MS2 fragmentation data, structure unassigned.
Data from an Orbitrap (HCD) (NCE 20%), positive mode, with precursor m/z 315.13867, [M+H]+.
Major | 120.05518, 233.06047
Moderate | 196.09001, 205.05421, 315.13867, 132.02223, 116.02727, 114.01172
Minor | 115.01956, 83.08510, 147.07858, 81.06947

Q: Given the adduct [M+H]+, what is the neutral mass? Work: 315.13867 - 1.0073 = 314.1314 Da.
Within 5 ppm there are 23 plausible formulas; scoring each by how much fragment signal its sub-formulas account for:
C15H18N6S +0.1 ppm, 95%
C14H20ClFN4O +1.4 ppm, 91%
C13H20FN4O2P +1.9 ppm, 95%
Fragment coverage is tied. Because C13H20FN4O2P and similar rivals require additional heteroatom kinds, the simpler C15H18N6S is chosen (+0.1 ppm; RDBE 10).
Fragment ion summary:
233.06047 C9H9N6S+, loss of C6H10
196.09001 C9H14N3S+, loss of C6H5N3
120.05518 C6H6N3+, loss of C9H13N3S
116.02727 C3H6N3S+, loss of C12H13N3
114.01172 C3H4N3S+, loss of C12H15N3
Fragment-to-structure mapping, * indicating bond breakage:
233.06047 *n1c(Cn2nnc3ccccc32)n[nH]c1=S
196.09001 *Cc1n[nH]c(=S)n1C1CCCCC1
120.05518 *n1nnc2ccccc21
116.02727 *Cc1n[nH]c(=S)n1*
Conclusion: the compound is S=c1[nH]nc(Cn2nnc3ccccc32)n1C1CCCCC1, formula C15H18N6S.
